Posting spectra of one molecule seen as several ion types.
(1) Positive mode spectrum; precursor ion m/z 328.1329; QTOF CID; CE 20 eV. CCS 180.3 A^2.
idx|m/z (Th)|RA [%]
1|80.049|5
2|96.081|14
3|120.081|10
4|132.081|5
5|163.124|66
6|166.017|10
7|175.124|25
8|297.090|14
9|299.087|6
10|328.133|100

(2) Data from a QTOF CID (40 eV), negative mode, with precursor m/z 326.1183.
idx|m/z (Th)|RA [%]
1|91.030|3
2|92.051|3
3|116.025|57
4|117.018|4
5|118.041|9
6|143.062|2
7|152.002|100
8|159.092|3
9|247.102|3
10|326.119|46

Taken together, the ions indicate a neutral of 327.1256 from 328.1329 as [M+H]+; 327.1256 from 326.1183 as [M-H]-.
Question: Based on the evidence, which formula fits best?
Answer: C17H18ClN5
Question: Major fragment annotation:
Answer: from the [M+H]+ precursor, 297.090 C16H14ClN4+, 175.124 C11H15N2+, 163.124 C10H15N2+, 120.081 C8H10N+, 96.081 C6H10N+
Question: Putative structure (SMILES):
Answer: CN1CCC(CNc2ncc(C#N)cc2Cl)C1c1cccnc1
